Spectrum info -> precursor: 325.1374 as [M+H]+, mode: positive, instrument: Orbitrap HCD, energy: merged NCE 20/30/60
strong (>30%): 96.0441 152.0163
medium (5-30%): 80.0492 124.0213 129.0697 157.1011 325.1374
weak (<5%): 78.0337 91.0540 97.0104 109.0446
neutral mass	324.1296
formula	C19H20N2OS
fragments	152.0163 C7H6NOS+; 129.0697 C10H9+; 124.0213 C6H6NS+; 96.0441 C5H6NO+; 80.0492 C5H6N+
diagnostic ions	91.0540 = benzyl/tropylium
smiles	CSc1ncccc1C(=O)N1CC2(CC(c3ccccc3)C2)C1
